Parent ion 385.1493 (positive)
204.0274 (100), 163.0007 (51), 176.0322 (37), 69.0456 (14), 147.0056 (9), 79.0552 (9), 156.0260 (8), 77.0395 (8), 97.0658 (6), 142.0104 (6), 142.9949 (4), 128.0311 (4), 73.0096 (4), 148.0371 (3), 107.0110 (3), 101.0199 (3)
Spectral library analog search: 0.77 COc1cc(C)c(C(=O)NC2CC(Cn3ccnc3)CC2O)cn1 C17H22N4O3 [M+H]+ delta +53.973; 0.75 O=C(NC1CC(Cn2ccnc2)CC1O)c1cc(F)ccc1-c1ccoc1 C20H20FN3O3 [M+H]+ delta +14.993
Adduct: [M+H]+
Formula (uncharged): C17H19F3N4O3
Compound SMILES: COc1ncc(C(=O)NC2CC(Cn3ccnc3)CC2O)cc1C(F)(F)F
Instrument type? Bruker timsTOF Pro 2
Which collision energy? 60 eV
CCS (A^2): 197.1
